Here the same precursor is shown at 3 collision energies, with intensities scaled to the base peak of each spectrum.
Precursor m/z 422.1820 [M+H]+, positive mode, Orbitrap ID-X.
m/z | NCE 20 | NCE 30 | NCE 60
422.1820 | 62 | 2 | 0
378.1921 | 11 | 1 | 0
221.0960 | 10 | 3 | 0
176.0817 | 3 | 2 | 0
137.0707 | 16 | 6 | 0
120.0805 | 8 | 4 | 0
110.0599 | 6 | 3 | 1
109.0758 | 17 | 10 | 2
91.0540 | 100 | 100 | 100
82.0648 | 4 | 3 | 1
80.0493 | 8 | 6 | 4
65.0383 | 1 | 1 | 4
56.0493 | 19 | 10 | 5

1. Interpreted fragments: 378.1921 C21H24N5O2+, 91.0540 C7H7+, 56.0493 C3H6N+
2. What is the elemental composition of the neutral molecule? C22H23N5O4
3. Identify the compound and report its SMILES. O=C(NCC(=O)N1CC(n2cc(COc3ccccc3)nn2)C1)OCc1ccccc1
